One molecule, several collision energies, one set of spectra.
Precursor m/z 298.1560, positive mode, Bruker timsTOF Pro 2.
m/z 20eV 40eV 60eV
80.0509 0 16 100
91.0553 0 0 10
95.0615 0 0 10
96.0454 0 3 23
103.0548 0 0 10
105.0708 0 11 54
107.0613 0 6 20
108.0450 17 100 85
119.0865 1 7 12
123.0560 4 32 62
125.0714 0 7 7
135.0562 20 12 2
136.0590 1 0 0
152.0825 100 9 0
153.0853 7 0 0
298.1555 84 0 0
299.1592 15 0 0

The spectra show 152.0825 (C7H10N3O+) as the strongest signal at low energy, with 80.0509 (C5H6N+) taking its place at high energy.
Which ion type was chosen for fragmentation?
[M+H]+
Give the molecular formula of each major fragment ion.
152.0825 C7H10N3O+, 135.0562 C7H7N2O+, 123.0560 C6H7N2O+, 119.0865 C9H11+, 108.0450 C6H6NO+, 107.0613 C6H7N2+, 105.0708 C8H9+, 96.0454 C5H6NO+
State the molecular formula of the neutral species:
C17H19N3O2
Suggested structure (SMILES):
Cc1ccccc1CCC(=O)N1CCc2nc[nH]c(=O)c2C1
